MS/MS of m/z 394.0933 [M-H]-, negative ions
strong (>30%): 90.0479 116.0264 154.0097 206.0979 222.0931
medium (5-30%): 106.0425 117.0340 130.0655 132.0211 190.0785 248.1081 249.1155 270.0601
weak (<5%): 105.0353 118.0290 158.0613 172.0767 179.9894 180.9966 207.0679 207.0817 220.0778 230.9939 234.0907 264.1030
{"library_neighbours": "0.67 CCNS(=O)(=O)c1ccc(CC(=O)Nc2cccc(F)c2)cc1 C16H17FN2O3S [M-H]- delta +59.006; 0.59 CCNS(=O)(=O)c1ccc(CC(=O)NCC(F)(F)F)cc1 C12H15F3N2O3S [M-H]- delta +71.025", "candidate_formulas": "C13H19ClFN5O6 (-0.5 ppm), C19H19F2NO4S (+0.7 ppm), C11H24ClFN3O7P (-4.7 ppm), C23H11F2N5 (+5.9 ppm), C13H28Cl2FN3OS2 (-7.4 ppm); 161 CHNOPSFCl formulas within 10 ppm", "formula": "C19H19F2NO4S", "precursor_ion": "C19H18F2NO4S-", "smiles": "O=C(Cc1ccc(S(=O)(=O)C(F)F)cc1)N1CCc2ccccc2C1CO", "instrument": "Bruker timsTOF Pro 2", "collision_energy": "60 eV", "ccs": "194.7"}
